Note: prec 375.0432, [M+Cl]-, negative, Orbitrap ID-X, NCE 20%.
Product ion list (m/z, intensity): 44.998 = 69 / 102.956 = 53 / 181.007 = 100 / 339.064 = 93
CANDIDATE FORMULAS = C14H14ClFN4O3 (-0.1 ppm), C15H12N6O2S (-1.3 ppm), C9H17ClF4N4OS (-2.9 ppm); 58 CHNOPSFCl formulas within 5 ppm
FORMULA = C15H12N6O2S
GROUPS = amide, benzene ring, thiophene
SMILES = Cn1nnc2ccc(-c3noc(CNC(=O)c4cccs4)n3)cc21
